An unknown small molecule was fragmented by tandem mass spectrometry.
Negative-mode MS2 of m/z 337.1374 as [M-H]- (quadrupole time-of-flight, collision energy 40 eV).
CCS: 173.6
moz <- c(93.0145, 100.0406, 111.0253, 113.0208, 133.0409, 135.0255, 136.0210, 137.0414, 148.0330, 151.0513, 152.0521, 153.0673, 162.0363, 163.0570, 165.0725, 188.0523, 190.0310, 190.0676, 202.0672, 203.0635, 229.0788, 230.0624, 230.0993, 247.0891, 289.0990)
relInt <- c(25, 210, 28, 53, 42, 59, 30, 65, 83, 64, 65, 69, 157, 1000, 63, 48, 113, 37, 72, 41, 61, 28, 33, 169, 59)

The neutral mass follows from [M-H]- as 337.1374 + 1.0073 = 338.1447 Da.
Elemental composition C17H20F2N2O3 (+1.4 ppm, RDBE 8), picked from 51 formulas within 10 ppm.
Sub-formulas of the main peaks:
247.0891 C13H12FN2O2-, loss of C4H7FO
202.0672 C12H9FNO-, loss of C5H10FNO2
162.0363 C9H5FNO-, loss of C8H14FNO2
153.0673 C7H9N2O2-, loss of C10H10F2O
100.0406 C4H6NO2-, loss of C13H13F2NO
Candidate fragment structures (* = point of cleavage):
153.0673 *NC(=O)C1CC(*)CN1C(C)=O
100.0406 *C(O)CN(*)C(C)=O
The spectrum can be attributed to (2R,4R)-1-acetyl-N-[1-(2,4-difluorophenyl)cyclobutyl]-4-hydroxypyrrolidine-2-carboxamide, C17H20F2N2O3, CC(=O)N1CC(O)CC1C(=O)NC1(c2ccc(F)cc2F)CCC1.
